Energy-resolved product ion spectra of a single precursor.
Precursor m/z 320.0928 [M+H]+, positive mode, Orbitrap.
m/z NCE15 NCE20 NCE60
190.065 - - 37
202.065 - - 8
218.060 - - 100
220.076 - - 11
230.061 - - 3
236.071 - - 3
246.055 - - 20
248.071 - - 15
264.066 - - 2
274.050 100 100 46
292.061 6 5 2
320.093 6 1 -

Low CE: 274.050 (C17H8NO3+) most intense. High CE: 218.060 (C15H8NO+) most intense.
1. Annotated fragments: 274.050 C17H8NO3+, 248.071 C16H10NO2+, 246.055 C16H8NO2+, 220.076 C15H10NO+, 218.060 C15H8NO+, 190.065 C14H8N+
2. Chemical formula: C19H13NO4
3. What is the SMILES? CCOC(=O)c1c2c3c(cccc3[nH]c1=O)C(=O)c1ccccc1-2
4. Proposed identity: NQDI-1
